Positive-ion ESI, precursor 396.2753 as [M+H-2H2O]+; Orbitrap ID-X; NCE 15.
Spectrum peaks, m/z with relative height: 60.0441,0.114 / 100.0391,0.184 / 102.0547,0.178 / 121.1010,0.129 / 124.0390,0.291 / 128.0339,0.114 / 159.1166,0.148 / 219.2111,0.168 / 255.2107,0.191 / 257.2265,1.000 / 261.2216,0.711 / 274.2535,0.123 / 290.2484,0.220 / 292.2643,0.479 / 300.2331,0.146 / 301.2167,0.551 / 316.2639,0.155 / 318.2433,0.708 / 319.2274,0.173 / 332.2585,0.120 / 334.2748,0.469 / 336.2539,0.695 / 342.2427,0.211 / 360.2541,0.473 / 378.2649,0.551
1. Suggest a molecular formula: C22H41NO7
2. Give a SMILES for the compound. CCCCCCC(O)CCCCCCC=CC(O)C(O)C(O)C(NC(C)=O)C(=O)O
3. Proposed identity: Sphingofungin D
4. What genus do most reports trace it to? Aspergillus
